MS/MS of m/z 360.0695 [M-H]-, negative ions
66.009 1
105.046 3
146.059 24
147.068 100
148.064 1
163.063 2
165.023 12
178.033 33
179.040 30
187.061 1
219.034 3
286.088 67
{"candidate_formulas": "C16H16ClN5OS (+1.0 ppm), C15H18Cl2FN3O2 (+2.1 ppm), C13H16FN3O6S (+6.6 ppm); 114 CHNOPSFCl formulas within 10 ppm", "formula": "C16H16ClN5OS", "fragments": "179.040 C7H7N4S-; 178.033 C9H8NOS-; 147.068 C7H7N4-", "groups": "amide; thioether; benzene ring; pyrimidine; aryl chloride", "smiles": "Cc1cc(C)n2c(SCC(=O)Nc3ccc(C)c(Cl)c3)nnc2n1", "instrument": "Bruker timsTOF Pro 2", "collision_energy": "40 eV", "ccs": "185.1"}
